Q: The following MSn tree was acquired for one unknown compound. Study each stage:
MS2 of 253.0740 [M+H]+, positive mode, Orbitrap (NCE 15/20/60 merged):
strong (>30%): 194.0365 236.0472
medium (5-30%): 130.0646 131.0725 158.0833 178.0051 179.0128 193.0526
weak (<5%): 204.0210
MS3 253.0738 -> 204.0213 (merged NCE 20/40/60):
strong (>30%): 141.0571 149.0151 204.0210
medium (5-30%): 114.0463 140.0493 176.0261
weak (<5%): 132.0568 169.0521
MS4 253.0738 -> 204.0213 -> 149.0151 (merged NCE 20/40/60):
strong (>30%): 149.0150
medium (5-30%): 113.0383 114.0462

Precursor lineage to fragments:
C12H14ClN2O2+ -(CH7NO)-> C11H7ClNO+ -(C2HNO)-> C9H6Cl+
- Elemental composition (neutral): C12H13ClN2O2
- Compound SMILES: COC(=O)C(N)Cc1c[nH]c2c(Cl)cccc12
